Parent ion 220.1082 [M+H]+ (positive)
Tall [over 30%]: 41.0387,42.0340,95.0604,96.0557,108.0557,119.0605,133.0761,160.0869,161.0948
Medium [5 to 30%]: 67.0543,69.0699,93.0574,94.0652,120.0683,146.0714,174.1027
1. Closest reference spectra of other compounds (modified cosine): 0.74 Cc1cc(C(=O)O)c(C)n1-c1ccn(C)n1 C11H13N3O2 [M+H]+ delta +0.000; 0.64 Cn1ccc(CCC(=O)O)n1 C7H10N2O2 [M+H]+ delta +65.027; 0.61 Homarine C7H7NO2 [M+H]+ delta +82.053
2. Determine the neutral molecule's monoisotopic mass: 219.1008
3. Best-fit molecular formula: C11H13N3O2
4. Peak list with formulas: 161.0948 C9H11N3+; 160.0869 C9H10N3+; 146.0714 C8H8N3+
5. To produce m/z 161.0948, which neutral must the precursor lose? C2H3O2
6. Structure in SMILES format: Cc1cc(C(=O)O)c(C)n1-c1cnn(C)c1
7. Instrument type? Orbitrap ID-X
8. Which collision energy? NCE 60
